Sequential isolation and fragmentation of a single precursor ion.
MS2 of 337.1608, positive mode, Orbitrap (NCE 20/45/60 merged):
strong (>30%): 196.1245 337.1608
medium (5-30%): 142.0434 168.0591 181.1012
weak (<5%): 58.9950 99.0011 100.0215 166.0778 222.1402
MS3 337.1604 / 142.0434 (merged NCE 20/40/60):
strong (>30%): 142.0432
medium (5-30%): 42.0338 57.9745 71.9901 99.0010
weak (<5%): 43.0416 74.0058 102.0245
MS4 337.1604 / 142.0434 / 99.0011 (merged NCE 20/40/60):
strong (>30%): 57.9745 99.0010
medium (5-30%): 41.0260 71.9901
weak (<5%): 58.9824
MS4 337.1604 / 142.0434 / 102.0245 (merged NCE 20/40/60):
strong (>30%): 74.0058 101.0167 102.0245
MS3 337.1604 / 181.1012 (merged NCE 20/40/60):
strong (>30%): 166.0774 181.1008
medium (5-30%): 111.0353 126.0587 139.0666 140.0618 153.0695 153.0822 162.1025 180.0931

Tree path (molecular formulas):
C15H22FN6S+, minus C10H14FN3 gives C5H8N3S+, minus C2H5N gives C3H3N2S+
C15H22FN6S+, minus C10H14FN3 gives C5H8N3S+, minus C2H2N gives C3H6N2S+
ADDUCT: [M+H]+
FORMULA: C15H21FN6S
NAME: 4-Tert-butyl-5-fluoro-6-(4-(5-methyl-1,3,4-thiadiazol-2-yl)piperazin-1-yl)pyrimidine
SMILES: Cc1nnc(N2CCN(c3ncnc(C(C)(C)C)c3F)CC2)s1
